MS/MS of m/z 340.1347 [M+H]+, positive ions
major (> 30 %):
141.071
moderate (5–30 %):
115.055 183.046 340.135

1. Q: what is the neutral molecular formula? C20H18FNO3
2. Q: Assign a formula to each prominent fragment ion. 183.046 C9H8FO3+, 141.071 C8H10FO+
3. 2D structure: COc1ccc(F)c(C(=O)NCc2ccc3ccccc3c2)c1OC
4. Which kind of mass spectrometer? Bruker timsTOF Pro 2
5. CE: stepped 20/40/60 eV
6. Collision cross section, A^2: 180.4
